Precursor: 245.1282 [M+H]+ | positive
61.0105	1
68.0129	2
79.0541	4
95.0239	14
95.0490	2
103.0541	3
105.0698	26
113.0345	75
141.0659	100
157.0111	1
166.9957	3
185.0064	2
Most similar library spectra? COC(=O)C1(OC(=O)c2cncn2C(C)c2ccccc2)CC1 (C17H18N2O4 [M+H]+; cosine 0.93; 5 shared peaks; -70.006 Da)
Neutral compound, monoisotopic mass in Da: 244.1212
Which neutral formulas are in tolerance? C14H16N2O2 (-1.0 ppm), C11H20ClF3 (+1.5 ppm), C6H18ClFN6O (-2.2 ppm), C7H16N8S (-3.9 ppm), C9H19F3N2S (-4.8 ppm); 7 CHNOPSFCl formulas within 5 ppm
Q: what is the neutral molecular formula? C14H16N2O2
Fragmentation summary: 141.0659 C6H9N2O2+; 113.0345 C4H5N2O2+; 105.0698 C8H9+
Chemical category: Azoles / Imidazoles
Can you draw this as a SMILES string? CCOC(=O)c1cncn1C(C)c1ccccc1
Identify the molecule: Etomidate
MS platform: Orbitrap ID-X
Energy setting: NCE 15/20/60 merged
